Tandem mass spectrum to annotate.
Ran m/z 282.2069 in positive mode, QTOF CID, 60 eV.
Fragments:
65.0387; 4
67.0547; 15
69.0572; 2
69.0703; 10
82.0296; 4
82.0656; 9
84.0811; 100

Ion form [M+H]+; neutral M computed as 282.2069 - 1.0073 = 281.1996.
Even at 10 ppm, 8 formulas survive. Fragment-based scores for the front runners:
C16H27NO3 +1.9 ppm, 100%
C14H24FN5 -6.9 ppm, 97%
C9H24FN7O2 +7.4 ppm, 81%
Under C16H27NO3, m/z 82.0296 reads as C4H4NO+; under C14H24FN5 it has no valid formula.
The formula C16H27NO3 best accounts for the observed fragments, at +1.9 ppm and RDBE 4.
Peak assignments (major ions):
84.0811 C5H10N+, loss of C11H18O3; tetrahydropyridinium (piperidine type)
82.0656 C5H8N+, loss of C11H20O3
82.0296 C4H4NO+, loss of C12H24O2
69.0703 C5H9+, loss of C11H19NO3
67.0547 C5H7+, loss of C11H21NO3
65.0387 C5H5+, loss of C11H23NO3
Portions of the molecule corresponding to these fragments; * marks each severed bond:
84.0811 *C1CCN(*)CC1
82.0656 *C1CCN(*)CC1
69.0703 *CC1CCC1
67.0547 *CC1CCC1
Pretty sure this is O=C(CC1CCC1)N1CCC(OCC2CCOC2)CC1 - formula checks out as C16H27NO3.
